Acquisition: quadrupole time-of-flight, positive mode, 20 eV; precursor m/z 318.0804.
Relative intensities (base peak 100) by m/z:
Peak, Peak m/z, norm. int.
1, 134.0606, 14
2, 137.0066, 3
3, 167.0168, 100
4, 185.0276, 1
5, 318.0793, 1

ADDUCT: [M+H]+
FORMULA: C16H15NO4S
SMILES: O=C(O)Cc1ccccc1NC(=O)c1cc2c(s1)CCOC2
NAME: 2-(2-{4H,6H,7H-thieno[3,2-c]pyran-2-amido}phenyl)acetic acid
